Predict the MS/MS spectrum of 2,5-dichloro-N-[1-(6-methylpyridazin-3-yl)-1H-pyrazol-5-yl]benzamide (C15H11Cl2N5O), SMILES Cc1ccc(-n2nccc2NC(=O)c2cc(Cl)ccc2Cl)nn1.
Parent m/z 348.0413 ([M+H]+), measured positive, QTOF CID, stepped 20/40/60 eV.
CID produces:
peak_mz = 108.9842,144.9611,172.9567,237.9937,348.0410
height = 13,42,100,20,13
label = C6H2Cl+,C6H3Cl2+,C7H3Cl2O+,C10H6Cl2N3+,C15H12Cl2N5O+
CCS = 175.0
